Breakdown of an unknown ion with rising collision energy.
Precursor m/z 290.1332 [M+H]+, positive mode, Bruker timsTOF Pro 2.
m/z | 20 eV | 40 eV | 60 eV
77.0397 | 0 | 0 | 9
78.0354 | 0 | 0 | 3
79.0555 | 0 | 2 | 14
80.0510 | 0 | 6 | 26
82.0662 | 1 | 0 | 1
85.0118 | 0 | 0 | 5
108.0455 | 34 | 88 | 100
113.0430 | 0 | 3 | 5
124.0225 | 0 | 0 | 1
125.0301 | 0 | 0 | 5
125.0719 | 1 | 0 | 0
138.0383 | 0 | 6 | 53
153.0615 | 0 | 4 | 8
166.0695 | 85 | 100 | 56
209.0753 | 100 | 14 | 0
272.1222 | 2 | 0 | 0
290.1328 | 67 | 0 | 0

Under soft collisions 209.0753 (C10H13N2OS+) leads; under hard collisions 108.0455 (C6H6NO+) leads.
1. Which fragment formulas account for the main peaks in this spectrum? 209.0753 C10H13N2OS+, 166.0695 C9H12NS+, 138.0383 C7H8NS+, 108.0455 C6H6NO+, 80.0510 C5H6N+
2. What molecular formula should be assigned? C15H19N3OS
3. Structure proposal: Cn1cccc1C(=O)NCCc1nc2c(s1)CCCC2
